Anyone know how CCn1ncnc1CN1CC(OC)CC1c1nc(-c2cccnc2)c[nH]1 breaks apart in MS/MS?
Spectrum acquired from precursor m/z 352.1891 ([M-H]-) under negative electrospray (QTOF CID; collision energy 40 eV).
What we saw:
+++ (over 30%) | 157.0645	170.0723	196.0875	209.0834	223.0988	255.1249	352.1876
++ (5 to 30%) | 144.0576	210.0906	221.0835	318.1478	320.1620
